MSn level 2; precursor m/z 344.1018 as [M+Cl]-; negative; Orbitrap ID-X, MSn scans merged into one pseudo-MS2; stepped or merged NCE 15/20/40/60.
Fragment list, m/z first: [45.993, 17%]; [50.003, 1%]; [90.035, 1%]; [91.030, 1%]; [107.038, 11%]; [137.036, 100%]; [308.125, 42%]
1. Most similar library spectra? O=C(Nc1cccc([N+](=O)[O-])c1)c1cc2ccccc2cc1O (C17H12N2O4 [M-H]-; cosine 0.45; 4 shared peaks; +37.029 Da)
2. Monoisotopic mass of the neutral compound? 309.1325
3. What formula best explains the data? C14H19N3O5
4. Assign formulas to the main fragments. 308.125 C14H18N3O5-; 137.036 C6H5N2O2-; 45.993 NO2-
5. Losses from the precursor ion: ClH (hydrogen chloride) to 308.125
6. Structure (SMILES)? O=C(CCN1CC(O)CC1CO)Nc1ccccc1[N+](=O)[O-]
